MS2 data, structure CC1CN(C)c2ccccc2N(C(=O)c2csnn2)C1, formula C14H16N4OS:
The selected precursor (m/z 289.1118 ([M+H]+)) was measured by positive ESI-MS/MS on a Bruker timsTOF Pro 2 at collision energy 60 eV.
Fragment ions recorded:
Mass = 84.9743 92.0499 116.0499 117.0572 119.0609 130.0649 131.0623 132.0697 133.0767 145.0765 146.0853 155.0612 156.0697 157.0766 170.0839
int = 0.12 0.14 0.11 0.09 0.34 0.12 0.16 0.11 1.00 0.10 0.07 0.09 0.10 0.50 0.09
label = - [C6H6N+] [C8H6N+] [C8H7N+] [C7H7N2+] [C9H8N+] - [C8H8N2+] [C8H9N2+] [C9H9N2+] [C9H10N2+] [C10H7N2+] [C10H8N2+] [C10H9N2+] [C11H10N2+]
Ion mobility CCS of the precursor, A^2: 159.1
